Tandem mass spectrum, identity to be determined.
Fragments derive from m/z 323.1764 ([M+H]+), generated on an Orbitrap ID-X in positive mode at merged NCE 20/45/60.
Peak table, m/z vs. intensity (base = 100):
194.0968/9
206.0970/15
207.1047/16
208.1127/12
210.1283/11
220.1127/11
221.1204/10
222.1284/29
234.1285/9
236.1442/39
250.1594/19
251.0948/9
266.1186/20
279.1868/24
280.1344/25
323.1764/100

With [M+H]+ as the ion type, we get M = 323.1764 - 1.0073 = 322.1691.
We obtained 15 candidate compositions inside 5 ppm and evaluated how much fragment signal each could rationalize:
C11H24FN6O2P +2.7 ppm, 87%
C20H22N2O2 +3.1 ppm, 100%
C12H23F5N2O2 +3.6 ppm, 34%
C10H20F2N8O2 +4.3 ppm, 94%
Scoring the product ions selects C20H22N2O2 (mass error +3.1 ppm, RDBE 11).
Major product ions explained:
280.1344 C18H18NO2+, loss of C2H5N
279.1868 C19H23N2+, loss of carbon dioxide (CO2)
266.1186 C17H16NO2+, loss of C3H7N
250.1594 C18H20N+, loss of C2H3NO2
236.1442 C17H18N+, loss of C3H5NO2
222.1284 C16H16N+, loss of C4H7NO2
208.1127 C15H14N+, loss of C5H9NO2
207.1047 C15H13N+, loss of C5H10NO2
206.0970 C15H12N+, loss of C5H11NO2
Here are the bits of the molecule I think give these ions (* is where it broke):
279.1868 *C1=CC2(CC)CCCN3CCc4c(n1c1ccccc41)C32
Pretty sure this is Apovincaminic acid, C20H22N2O2, SMILES c12ccccc1c1c3n2C(C(=O)O)=CC2(CC)CCCN(CC1)C32.
